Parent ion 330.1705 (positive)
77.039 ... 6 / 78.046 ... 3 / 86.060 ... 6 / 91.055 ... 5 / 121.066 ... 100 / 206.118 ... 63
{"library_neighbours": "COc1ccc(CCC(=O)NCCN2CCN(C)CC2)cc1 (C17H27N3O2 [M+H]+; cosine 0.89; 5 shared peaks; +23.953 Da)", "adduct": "[M+H]+", "formula": "C19H23NO4", "precursor_ion": "C19H24NO4+", "fragments": "206.118 C12H16NO2+; 121.066 C8H9O+; 86.060 C4H8NO+", "name": "3-(4-methoxyphenyl)-1-[3-(5-methylfuran-2-yl)morpholin-4-yl]propan-1-one", "smiles": "COc1ccc(CCC(=O)N2CCOCC2c2ccc(C)o2)cc1", "instrument": "Bruker timsTOF Pro 2", "collision_energy": "stepped 20/40/60 eV", "ccs": "178.6"}
